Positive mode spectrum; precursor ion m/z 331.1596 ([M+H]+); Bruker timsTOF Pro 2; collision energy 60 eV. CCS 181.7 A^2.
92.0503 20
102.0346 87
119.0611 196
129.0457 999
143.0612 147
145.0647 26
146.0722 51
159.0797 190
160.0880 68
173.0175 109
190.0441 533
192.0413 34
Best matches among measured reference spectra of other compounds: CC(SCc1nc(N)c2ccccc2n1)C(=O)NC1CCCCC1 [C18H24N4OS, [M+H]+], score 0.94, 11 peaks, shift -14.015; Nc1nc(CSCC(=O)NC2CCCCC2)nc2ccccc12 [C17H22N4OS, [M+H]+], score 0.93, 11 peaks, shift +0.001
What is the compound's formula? C17H22N4OS
Q: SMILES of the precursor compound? C(C)(SCc1nc(N)c2ccccc2n1)C(=O)NC1CCCC1
